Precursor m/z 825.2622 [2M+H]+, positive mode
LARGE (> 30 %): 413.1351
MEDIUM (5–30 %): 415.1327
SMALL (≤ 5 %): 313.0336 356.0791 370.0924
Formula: C19H20ClF3N4O
Precursor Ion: C38H41Cl2F6N8O2+
Rdbe: 10
Instrument: Bruker timsTOF Pro 2
Collision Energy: 40 eV
Ccs: 280.4
